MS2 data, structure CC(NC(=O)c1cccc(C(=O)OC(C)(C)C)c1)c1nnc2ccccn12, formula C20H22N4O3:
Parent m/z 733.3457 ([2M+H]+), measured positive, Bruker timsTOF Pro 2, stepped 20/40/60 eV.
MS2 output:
367.1776 100
311.1150 70
146.0720 28
120.0556 7
149.0236 4
Ion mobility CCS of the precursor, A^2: 265.0
